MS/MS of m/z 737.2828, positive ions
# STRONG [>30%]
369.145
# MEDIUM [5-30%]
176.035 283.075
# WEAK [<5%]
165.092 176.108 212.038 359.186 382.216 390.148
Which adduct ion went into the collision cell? [2M+H]+. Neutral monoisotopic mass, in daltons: 368.1372. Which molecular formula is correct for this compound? C20H20N2O5. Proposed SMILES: c1cc(C(=O)N2CCc3cc(OC)c(OC)cc3C2)c2oc(=O)n(C)c2c1. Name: 7-(6,7-dimethoxy-1,2,3,4-tetrahydroisoquinoline-2-carbonyl)-3-methyl-2,3-dihydro-1,3-benzoxazol-2-one. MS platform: Bruker timsTOF Pro 2. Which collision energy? stepped 20/40/60 eV. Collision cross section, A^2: 256.6.
